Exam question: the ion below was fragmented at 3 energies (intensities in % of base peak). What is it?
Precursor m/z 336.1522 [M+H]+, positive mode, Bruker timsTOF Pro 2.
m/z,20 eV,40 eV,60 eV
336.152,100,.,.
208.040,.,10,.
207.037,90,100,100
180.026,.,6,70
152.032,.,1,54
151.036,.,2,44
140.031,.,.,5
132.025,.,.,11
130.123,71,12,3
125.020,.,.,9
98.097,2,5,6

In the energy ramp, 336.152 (C17H20F2N3O2+) starts as the base peak and 207.037 (C10H5F2N2O+) ends as it.
{"formula": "C17H19F2N3O2", "smiles": "COCC1(C)CCN(C(=O)c2c[nH]nc2-c2c(F)cccc2F)C1", "name": "3-(2,6-difluorophenyl)-4-[3-(methoxymethyl)-3-methylpyrrolidine-1-carbonyl]-1H-pyrazole"}
